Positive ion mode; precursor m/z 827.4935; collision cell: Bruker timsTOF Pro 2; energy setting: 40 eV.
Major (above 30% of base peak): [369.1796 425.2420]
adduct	[2M+Na]+
formula	C23H34N2O4
smiles	CC(C)(C)OC(=O)C(NC(=O)C1CCN(C(=O)C(C)(C)C)CC1)c1ccccc1
name	tert-butyl (2S)-2-{[1-(2,2-dimethylpropanoyl)piperidin-4-yl]formamido}-2-phenylacetate
